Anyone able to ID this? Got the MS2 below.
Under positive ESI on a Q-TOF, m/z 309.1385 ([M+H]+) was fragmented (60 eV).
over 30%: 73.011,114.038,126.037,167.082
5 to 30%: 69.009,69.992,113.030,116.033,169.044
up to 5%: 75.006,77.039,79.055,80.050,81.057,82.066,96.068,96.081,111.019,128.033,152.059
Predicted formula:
C14H20N4O2S
Best-matching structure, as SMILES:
c1(NC(=O)NCCc2ncc(C)s2)cc(C(C)(C)C)on1
